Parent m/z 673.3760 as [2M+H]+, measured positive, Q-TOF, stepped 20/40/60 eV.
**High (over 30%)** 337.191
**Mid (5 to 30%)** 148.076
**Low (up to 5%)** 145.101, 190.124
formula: C21H24N2O2
precursor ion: C42H49N4O4+
rdbe: 11
smiles: C1Cc2[nH]c(=O)ccc2C(NC(=O)Cc2ccc3c(c2)CCCC3)C1
